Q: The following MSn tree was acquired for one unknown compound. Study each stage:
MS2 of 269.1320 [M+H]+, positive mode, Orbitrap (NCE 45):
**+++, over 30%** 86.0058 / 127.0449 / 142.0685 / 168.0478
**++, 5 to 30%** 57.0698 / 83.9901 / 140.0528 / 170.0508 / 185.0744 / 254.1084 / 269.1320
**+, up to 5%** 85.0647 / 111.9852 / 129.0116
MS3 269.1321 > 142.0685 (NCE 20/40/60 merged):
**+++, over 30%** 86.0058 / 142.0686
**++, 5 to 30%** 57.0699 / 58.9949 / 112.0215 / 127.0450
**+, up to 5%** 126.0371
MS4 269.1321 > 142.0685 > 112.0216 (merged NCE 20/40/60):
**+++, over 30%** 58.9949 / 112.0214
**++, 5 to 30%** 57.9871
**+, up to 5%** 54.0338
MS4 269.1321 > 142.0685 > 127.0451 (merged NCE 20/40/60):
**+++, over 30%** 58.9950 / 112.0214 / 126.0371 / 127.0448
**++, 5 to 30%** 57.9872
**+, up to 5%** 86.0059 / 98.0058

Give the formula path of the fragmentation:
C13H21N2O2S+ -(C6H9NO2)-> C7H12NS+ -(C2H6)-> C5H6NS+
C13H21N2O2S+ -(C6H9NO2)-> C7H12NS+ -(CH3)-> C6H9NS+
Question: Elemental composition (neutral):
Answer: C13H20N2O2S
Question: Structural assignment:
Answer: CC(C)(C)c1ncc(C(=O)NCC2CCCO2)s1
